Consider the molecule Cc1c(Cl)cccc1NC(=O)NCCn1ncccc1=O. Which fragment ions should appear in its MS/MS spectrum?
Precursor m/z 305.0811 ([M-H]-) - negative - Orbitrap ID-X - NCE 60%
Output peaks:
m/z, Intensität, Zuordnung
41.003, 3, C2HO-
41.998, 19, CNO-
67.018, 3, 
95.024, 100, 
140.026, 34, 
